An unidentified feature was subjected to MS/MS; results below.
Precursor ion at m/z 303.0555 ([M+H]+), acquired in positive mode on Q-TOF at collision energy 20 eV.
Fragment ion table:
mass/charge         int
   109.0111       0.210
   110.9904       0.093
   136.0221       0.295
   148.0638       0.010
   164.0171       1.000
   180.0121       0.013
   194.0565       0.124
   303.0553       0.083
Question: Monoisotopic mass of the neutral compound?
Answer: 302.0474
Question: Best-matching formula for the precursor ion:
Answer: C13H11N4O3S+
Question: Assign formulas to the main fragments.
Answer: 164.0171 C8H6NOS+, 136.0221 C7H6NS+
Question: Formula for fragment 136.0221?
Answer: C7H6NS+
Question: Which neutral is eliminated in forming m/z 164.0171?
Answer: C5H5N3O2
Question: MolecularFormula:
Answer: C13H10N4O3S
Question: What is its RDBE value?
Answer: 11
Question: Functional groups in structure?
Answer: aniline nitrogen; nitro; pyridine; thiophene
Question: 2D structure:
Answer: O=[N+]([O-])c1cccnc1NCc1coc(-c2cccs2)n1
